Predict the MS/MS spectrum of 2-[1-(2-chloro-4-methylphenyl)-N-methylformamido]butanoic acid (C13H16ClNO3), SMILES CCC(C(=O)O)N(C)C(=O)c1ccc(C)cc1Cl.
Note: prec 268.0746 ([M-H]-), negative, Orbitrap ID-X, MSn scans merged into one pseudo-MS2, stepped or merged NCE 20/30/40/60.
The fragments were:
125.0158   0.36 <C7H6Cl->, 144.0455   0.15 <C9H6NO->, 159.0688   0.04 <C10H9NO->, 182.0373   0.02 <C9H9ClNO->, 188.1078   0.23 <C12H14NO->, 222.0689   0.02 <C12H13ClNO->, 224.0839   0.03 <C12H15ClNO->, 268.0737   1.00 <C13H15ClNO3->
